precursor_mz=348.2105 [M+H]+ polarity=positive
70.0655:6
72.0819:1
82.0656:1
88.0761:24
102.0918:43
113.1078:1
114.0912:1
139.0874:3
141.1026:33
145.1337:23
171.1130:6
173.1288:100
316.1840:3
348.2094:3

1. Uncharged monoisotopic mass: 347.2020
2. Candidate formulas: C16H27F2N3O3 (+3.4 ppm), C12H26FN9S (+4.7 ppm), C24H26FN (-4.9 ppm), C15H29N3O6 (-6.9 ppm); 29 CHNOPSFCl formulas within 10 ppm
3. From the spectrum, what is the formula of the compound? C16H27F2N3O3
4. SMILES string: COCCN1CCCN(C(=O)NCC2CCC(F)(F)CC2)CC1=O
5. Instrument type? Bruker timsTOF Pro 2
6. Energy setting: stepped 20/40/60 eV
